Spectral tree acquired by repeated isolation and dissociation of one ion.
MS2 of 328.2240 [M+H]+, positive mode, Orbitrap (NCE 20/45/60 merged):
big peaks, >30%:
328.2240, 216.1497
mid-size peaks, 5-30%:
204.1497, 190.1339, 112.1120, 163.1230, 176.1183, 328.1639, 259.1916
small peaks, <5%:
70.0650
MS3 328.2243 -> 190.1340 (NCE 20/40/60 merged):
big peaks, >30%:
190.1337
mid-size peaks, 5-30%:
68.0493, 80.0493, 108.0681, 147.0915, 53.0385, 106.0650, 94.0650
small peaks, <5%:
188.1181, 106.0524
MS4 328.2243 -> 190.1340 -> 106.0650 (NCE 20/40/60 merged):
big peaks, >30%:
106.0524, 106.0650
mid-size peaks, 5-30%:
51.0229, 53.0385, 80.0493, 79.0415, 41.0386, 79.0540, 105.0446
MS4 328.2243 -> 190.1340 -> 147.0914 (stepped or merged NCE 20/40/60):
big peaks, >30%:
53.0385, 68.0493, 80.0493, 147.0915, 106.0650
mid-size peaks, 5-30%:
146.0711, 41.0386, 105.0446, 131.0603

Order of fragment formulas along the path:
C17H26N7+ -(C6H10N4)-> C11H16N3+ -(C2H5N)-> C9H11N2+
Predicted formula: C17H25N7
SMILES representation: c1(C)nc(C2CC2)nc(N2CCN(CCn3ccnn3)CC2)c1C
